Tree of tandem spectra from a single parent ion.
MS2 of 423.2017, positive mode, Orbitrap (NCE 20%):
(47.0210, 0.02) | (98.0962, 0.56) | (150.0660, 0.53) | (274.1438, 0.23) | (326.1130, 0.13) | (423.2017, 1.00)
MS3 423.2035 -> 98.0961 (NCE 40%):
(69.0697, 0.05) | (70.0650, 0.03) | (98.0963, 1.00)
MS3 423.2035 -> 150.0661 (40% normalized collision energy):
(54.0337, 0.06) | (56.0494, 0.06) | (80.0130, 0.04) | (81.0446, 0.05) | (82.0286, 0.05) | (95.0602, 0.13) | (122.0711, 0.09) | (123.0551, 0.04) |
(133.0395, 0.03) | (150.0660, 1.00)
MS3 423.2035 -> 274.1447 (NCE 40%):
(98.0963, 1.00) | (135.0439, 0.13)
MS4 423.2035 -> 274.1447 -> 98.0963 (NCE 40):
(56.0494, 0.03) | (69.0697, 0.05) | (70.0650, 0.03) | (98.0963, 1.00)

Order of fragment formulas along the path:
C23H27N4O4+ -(C17H15N3O4)-> C6H12N+
C23H27N4O4+ -(C16H19NO3)-> C7H8N3O+
C23H27N4O4+ -(C7H7N3O)-> C16H20NO3+ -(C10H8O3)-> C6H12N+
Question: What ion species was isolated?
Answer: [M+H]+
Question: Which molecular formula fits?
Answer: C23H26N4O4
Question: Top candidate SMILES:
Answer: Cc1cn2nc(OCC3CCN(C(=O)CC4COc5ccccc5O4)CC3)ccc2n1
